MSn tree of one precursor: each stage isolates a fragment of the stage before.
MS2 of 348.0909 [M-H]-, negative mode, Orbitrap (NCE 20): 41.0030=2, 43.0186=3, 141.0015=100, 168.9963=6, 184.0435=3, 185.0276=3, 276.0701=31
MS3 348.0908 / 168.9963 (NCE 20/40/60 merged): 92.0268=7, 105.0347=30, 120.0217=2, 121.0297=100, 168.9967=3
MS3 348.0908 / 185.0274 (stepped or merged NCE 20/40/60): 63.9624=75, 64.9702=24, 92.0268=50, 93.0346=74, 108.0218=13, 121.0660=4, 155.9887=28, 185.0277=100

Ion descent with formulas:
C17H18NO5S-, minus C10H13NO2 gives C7H5O3S-
C17H18NO5S-, minus C9H9NO2 gives C8H9O3S-
formula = C17H19NO5S
smiles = CCOc1ccc(S(=O)(=O)N(C)Cc2ccccc2)cc1C(=O)O
name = 5-[benzyl(methyl)sulfamoyl]-2-ethoxybenzoic acid
